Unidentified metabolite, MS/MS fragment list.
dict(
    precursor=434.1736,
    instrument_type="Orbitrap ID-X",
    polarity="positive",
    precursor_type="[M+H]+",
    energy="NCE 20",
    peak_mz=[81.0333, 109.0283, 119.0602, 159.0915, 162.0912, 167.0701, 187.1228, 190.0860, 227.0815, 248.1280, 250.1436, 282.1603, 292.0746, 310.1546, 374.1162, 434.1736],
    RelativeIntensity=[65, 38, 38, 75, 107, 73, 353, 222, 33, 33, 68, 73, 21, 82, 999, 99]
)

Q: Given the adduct [M+H]+, what is the neutral mass? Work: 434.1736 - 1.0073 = 433.1663 Da.
Only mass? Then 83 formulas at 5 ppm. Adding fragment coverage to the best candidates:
C15H28N7O4PS +0.5 ppm, 99%
C14H24FN9O4S +1.7 ppm, 99%
C21H27N3O5S -1.9 ppm, 100%
C19H21F2N7O3 -2.5 ppm, 100%
Candidates C21H27N3O5S and C19H21F2N7O3 share identical fragment coverage; final call C21H27N3O5S (-1.9 ppm, RDBE 10).
Consistent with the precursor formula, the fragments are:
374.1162 C18H20N3O4S+, loss of C3H8O
310.1546 C18H20N3O2+, loss of C3H8O3S
282.1603 C17H20N3O+, loss of C4H8O4S
250.1436 C14H20NO3+, loss of C7H8N2O2S
190.0860 C11H12NO2+, loss of C10H16N2O3S
187.1228 C12H15N2+, loss of C9H13NO5S
167.0701 C9H11O3+, loss of C12H17N3O2S
162.0912 C10H12NO+, loss of C11H16N2O4S
159.0915 C10H11N2+, loss of C11H17NO5S
The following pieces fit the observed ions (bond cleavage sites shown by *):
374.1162 *Cc1ccc(C(=O)N2CCC(N3c4ccccc4N(C)S3(=O)=O)CC2)o1
250.1436 *C1CCN(C(=O)c2ccc(COC(C)C)o2)CC1
190.0860 *Cc1ccc(C(=O)N2CCC(*)CC2)o1
167.0701 *C(=O)c1ccc(COC(C)C)o1
It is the C21H27N3O5S compound drawn as CC(C)OCc1ccc(C(=O)N2CCC(N3c4ccccc4N(C)S3(=O)=O)CC2)o1.
